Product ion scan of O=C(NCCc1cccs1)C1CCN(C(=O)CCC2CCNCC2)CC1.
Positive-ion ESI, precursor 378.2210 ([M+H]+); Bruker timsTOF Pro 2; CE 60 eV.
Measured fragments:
ABUNDANT (30-100%): m/z 84.081	112.076	122.097	140.108
LESS ABUNDANT (5-30%): m/z 77.038	80.050	82.065	93.070	94.065	95.085	96.081	97.065	111.026
LOW ABUNDANCE (0-5%): m/z 67.054	79.054	105.070
CCS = 186.9
